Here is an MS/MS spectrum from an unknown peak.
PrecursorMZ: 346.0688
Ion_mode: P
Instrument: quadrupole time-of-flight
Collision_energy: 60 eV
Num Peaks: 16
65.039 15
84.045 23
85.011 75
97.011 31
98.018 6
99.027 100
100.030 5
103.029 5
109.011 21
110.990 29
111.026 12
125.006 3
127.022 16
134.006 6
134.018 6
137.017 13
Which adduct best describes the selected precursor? [M+H]+. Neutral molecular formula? C16H15N3O2S2. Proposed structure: CC1CN(C(=O)c2nc3cccnc3s2)CC(c2ccsc2)O1.
